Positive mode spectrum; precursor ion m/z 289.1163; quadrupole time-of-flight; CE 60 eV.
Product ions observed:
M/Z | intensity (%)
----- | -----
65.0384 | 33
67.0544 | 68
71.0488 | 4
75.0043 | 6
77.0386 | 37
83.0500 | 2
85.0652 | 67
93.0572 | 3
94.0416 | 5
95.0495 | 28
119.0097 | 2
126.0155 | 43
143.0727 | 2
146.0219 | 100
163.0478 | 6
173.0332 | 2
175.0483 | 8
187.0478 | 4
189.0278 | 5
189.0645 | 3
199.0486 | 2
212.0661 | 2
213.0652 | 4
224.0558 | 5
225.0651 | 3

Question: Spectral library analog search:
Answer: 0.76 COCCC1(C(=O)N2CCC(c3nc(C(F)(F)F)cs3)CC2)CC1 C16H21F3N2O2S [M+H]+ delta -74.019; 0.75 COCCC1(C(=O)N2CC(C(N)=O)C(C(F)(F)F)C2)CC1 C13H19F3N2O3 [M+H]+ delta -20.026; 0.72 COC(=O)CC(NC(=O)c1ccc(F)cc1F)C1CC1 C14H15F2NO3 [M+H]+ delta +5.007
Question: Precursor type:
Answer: [M+H]+
Question: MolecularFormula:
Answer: C13H15F3N2O2
Question: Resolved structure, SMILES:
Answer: COCCC1(C(=O)Nc2cc(C(F)(F)F)ccn2)CC1
